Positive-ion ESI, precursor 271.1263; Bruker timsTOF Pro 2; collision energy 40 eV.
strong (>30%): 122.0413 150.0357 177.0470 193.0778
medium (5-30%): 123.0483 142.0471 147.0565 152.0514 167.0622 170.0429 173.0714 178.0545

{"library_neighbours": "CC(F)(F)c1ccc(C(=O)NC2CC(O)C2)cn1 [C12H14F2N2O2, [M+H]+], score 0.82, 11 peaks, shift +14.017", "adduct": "[M+H]+", "candidate_formulas": "C8H22N4O2S2 (+2.2 ppm), C13H16F2N2O2 (+3.8 ppm), C12H18N2O5 (-9.4 ppm), C8H14F4N6 (-9.6 ppm); 22 CHNOPSFCl formulas within 10 ppm", "formula": "C13H16F2N2O2", "groups": "amide; alcohol; pyridine", "name": "6-(1,1-difluoroethyl)-N-[(1r,3s)-3-hydroxy-3-methylcyclobutyl]pyridine-3-carboxamide", "smiles": "FC(C)(F)c1ccc(C(=O)NC2CC(C)(O)C2)cn1"}
